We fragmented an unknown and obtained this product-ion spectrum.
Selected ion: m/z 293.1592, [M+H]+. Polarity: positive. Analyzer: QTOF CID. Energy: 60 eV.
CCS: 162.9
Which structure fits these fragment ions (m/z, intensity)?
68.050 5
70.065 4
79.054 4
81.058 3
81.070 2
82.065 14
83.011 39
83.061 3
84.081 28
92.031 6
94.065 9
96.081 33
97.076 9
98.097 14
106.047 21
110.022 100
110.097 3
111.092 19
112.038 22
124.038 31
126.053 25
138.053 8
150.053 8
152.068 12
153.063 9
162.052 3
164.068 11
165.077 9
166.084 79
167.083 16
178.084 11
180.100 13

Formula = C12H19F3N4O
Smiles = Cc1noc(CN2CCN(CC(F)(F)F)CC2(C)C)n1
Name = 2,2-dimethyl-1-[(3-methyl-1,2,4-oxadiazol-5-yl)methyl]-4-(2,2,2-trifluoroethyl)piperazine
